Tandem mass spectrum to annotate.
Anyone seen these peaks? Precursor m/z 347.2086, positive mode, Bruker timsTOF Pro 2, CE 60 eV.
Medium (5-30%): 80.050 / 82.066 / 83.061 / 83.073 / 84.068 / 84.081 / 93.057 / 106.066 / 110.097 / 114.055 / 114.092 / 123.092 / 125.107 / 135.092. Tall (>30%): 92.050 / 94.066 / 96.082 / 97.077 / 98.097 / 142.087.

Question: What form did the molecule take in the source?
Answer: [M+H]+
Question: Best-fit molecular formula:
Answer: C18H26N4O3
Question: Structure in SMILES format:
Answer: O=C(O)CN1CCCCC(N2CCN(Cc3cccnc3)CC2)C1=O
